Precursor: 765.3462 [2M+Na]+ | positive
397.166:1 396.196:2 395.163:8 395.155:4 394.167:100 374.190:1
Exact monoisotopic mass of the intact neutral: 371.1780
Proposed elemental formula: C19H25N5OS
Annotate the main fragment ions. 394.167 C19H25N5NaOS+
Instrument: Bruker timsTOF Pro 2
Which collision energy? 20 eV
CCS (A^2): 273.9
